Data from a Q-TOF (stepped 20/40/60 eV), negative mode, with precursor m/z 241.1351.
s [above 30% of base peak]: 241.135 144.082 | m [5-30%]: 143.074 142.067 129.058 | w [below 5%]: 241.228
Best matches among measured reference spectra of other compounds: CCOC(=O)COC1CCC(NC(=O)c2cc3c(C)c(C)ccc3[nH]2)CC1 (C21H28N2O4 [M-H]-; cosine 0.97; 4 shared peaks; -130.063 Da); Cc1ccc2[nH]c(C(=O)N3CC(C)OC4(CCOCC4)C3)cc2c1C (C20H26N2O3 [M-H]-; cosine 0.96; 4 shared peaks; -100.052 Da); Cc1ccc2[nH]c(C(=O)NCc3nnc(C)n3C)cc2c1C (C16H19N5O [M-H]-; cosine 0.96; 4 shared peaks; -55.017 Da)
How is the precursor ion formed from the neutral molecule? [M-H]-
MolecularFormula: C15H18N2O
Elemental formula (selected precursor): C15H17N2O-
Assigned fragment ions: 144.082 C10H10N-; 143.074 C10H9N-; 142.067 C10H8N-
Notes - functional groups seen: amide; benzene ring; indole
Write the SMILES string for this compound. Cc1ccc2[nH]c(C(=O)NCC3CC3)cc2c1C
